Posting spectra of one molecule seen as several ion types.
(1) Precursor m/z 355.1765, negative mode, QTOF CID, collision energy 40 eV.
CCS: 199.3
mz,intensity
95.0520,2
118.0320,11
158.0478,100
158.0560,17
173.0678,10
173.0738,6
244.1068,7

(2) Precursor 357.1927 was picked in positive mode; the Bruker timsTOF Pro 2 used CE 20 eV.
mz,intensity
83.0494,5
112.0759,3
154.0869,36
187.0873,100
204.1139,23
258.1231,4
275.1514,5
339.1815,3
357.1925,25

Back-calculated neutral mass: 356.1838 from 355.1765 as [M-H]-, 356.1854 from 357.1927 as [M+H]+.
Q: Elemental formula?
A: C19H24N4O3
Q: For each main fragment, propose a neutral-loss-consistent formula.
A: from the [M-H]- precursor, 244.1068 C13H14N3O2-, 158.0478 C9H6N2O-
Q: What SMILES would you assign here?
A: N(CCC(=O)NCc1ccn(-c2ccc(OC)cc2)n1)C(=O)C1CC1C
